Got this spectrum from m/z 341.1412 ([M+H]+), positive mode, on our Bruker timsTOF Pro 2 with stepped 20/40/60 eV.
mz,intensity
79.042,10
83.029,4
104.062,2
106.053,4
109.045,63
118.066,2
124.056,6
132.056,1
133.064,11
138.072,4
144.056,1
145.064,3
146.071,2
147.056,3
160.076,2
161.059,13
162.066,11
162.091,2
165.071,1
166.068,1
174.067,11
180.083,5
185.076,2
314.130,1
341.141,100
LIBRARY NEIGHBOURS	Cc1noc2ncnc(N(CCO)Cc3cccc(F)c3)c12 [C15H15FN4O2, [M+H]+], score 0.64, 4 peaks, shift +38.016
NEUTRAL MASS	340.1336
FORMULA	C18H17FN4O2
FRAGMENTS	180.083 C10H11FNO+, 162.066 C8H8N3O+, 161.059 C10H9O2+, 138.072 C8H9FN+, 133.064 C9H9O+, 124.056 C7H7FN+, 109.045 C7H6F+
SMILES	CN(Cc1ccccc1F)C(=O)COc1cccc(-n2cncn2)c1
NAME	N-[(2-fluorophenyl)methyl]-N-methyl-2-[3-(1H-1,2,4-triazol-1-yl)phenoxy]acetamide
